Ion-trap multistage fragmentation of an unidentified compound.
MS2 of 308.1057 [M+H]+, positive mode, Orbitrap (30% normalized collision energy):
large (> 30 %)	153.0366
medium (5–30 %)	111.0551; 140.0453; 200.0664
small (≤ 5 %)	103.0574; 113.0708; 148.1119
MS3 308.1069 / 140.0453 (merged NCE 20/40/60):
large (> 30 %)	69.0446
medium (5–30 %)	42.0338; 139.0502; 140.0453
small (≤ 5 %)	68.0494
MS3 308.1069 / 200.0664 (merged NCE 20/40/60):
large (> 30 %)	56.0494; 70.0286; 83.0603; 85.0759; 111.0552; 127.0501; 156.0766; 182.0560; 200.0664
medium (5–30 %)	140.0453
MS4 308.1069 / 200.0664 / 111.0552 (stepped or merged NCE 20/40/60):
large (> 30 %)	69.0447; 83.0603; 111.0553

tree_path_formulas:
C14H18N3O3S+, minus C9H12OS gives C5H6N3O2+
Question: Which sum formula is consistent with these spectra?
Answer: C14H17N3O3S
Question: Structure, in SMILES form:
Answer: CCc1sc(C(=O)N2CCN3C(=O)NC(=O)C3C2)cc1C
